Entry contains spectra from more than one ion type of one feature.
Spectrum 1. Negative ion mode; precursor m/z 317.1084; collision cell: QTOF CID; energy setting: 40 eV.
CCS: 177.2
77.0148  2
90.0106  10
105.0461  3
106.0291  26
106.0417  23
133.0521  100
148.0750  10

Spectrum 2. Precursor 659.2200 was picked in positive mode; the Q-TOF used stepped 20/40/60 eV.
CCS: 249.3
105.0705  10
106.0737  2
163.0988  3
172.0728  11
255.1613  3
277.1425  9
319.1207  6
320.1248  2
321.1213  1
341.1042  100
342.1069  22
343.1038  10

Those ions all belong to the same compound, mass 318.1157 from 317.1084 as [M-H]-; 318.1154 from 659.2200 as [2M+Na]+.
{"formula": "C15H18N4O2S", "fragments": "from the [M-H]- precursor, 133.0521 C6H5N4-, 90.0106 C4N3-", "smiles": "Cc1ccccc1CS(=O)(=O)Nc1nn(C(C)C)cc1C#N", "name": "N-[4-cyano-1-(propan-2-yl)-1H-pyrazol-3-yl]-1-(2-methylphenyl)methanesulfonamide"}
